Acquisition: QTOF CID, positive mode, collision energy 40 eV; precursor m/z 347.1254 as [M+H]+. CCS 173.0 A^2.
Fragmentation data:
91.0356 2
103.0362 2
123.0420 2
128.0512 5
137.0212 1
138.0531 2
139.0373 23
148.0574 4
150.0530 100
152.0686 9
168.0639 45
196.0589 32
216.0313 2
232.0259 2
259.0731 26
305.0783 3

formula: C12H21F3N2O4S
smiles: CC(C)OC(=O)CN1CC(C(F)(F)F)C(S(=O)(=O)N(C)C)C1
